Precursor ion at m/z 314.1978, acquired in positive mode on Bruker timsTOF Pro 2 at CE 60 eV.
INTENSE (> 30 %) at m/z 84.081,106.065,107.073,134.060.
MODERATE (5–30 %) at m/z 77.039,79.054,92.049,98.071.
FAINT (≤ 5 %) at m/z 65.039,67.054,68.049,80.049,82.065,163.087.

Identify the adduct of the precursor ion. [M+H]+. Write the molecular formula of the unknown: C17H23N5O. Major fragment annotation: 134.060 C8H8NO+, 107.073 C7H9N+, 106.065 C7H8N+, 98.071 C4H8N3+, 92.049 C6H6N+, 84.081 C5H10N+, 77.039 C6H5+. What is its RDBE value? 9. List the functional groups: amide; pyridine; piperidine. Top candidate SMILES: C1C(n2nc(C)nc2C)CCCN1C(=O)Cc1ccc(C)nc1.
